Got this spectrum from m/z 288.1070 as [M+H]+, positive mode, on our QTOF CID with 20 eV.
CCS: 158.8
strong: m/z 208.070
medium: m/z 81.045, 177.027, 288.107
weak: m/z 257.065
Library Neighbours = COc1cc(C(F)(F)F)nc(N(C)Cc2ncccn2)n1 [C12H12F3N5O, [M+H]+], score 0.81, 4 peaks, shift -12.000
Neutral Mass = 287.0994
Formula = C11H12F3N5O
Rdbe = 7
Groups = amide; pyrazole; trifluoromethyl
Smiles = CN(Cc1cc[nH]n1)C(=O)c1ccn(CC(F)(F)F)n1
